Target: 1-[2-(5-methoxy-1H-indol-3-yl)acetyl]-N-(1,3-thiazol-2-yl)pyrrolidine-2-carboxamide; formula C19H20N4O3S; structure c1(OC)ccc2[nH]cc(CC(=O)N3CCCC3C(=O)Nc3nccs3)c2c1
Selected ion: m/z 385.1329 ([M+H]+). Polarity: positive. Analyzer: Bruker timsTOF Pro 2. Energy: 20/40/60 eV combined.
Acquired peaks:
| m/z | rel. int. | ion |
|---|---|---|
| 70.0662 | 442 | C4H8N+ |
| 101.0180 | 29 | C3H5N2S+ |
| 117.0581 | 70 | C8H7N+ |
| 145.0530 | 169 |  |
| 160.0763 | 999 | C10H10NO+ |
| 188.0710 | 29 | C11H10NO2+ |
| 198.0694 | 29 | C8H12N3OS+ |
| 257.1292 | 819 | C15H17N2O2+ |
| 285.1241 | 573 | C16H17N2O3+ |
| 367.1228 | 21 | C19H19N4O2S+ |
| 385.1333 | 244 | C19H21N4O3S+ |
CCS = 179.9
